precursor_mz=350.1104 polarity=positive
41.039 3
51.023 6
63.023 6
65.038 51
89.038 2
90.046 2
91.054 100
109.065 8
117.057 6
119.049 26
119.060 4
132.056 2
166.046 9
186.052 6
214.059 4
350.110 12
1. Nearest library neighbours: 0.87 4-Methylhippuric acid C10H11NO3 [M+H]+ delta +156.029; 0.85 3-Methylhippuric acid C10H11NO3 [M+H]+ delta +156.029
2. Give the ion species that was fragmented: [M+H]+
3. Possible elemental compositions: C9H18F3N5O4S (-0.1 ppm), C17H14F3N3O2 (-2.0 ppm), C13H23Cl2F2NO3 (+2.3 ppm); 46 CHNOPSFCl formulas within 5 ppm
4. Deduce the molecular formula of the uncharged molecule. C17H14F3N3O2
5. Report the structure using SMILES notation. c1(C2=NN(C(=O)c3cccc(C)c3)C(O)(C(F)(F)F)C2)ccncc1
6. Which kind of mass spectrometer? Orbitrap ID-X, MSn scans merged into one pseudo-MS2
7. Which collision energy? NCE 20/30/40/60 merged
